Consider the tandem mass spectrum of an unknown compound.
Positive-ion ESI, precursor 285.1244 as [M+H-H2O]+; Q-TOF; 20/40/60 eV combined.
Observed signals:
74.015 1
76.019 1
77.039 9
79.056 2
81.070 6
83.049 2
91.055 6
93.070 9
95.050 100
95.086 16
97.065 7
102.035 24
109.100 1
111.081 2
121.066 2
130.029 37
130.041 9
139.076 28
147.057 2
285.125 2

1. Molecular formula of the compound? C16H18N2O4
2. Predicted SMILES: N#Cc1ccc(C(=O)NCC(C(=O)O)C2CCOCC2)cc1
